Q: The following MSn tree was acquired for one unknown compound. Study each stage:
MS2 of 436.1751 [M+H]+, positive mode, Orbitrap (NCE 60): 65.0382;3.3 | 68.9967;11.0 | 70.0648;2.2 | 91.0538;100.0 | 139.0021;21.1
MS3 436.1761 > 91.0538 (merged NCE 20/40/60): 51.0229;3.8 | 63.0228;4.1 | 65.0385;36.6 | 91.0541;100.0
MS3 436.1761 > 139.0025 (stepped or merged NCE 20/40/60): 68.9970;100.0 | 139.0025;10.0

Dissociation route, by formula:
C25H26NO6+ -(C18H19NO6)-> C7H7+
C25H26NO6+ -(C19H23NO2)-> C6H3O4+
{"formula": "C25H25NO6", "smiles": "C1(c2ccc(OC)cc2OC)CCCN1C(=O)c1cc(=O)c(OCc2ccccc2)co1"}
